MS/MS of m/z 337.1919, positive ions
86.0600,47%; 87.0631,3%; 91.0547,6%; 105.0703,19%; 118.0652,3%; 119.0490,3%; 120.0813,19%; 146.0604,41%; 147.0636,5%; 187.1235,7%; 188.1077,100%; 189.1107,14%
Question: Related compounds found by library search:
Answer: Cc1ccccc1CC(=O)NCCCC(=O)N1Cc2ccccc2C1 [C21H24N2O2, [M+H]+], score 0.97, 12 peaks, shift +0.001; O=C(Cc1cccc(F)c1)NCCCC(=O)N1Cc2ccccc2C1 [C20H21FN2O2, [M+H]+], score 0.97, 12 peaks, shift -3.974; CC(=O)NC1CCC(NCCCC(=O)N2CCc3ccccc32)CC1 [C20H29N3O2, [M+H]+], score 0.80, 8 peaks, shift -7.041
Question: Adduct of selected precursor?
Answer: [M+H]+
Question: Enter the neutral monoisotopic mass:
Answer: 336.1838
Question: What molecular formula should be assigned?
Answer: C21H24N2O2
Question: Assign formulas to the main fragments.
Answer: 188.1077 C12H14NO+, 146.0604 C9H8NO+, 120.0813 C8H10N+, 105.0703 C8H9+, 86.0600 C4H8NO+
Question: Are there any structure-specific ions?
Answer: 91.0547 = benzyl/tropylium
Question: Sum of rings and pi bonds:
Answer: 11
Question: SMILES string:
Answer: O=C(CCc1ccccc1)NCCCC(=O)N1Cc2ccccc2C1
Question: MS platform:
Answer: Bruker timsTOF Pro 2
Question: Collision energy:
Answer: 40 eV
Question: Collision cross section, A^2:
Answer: 183.4
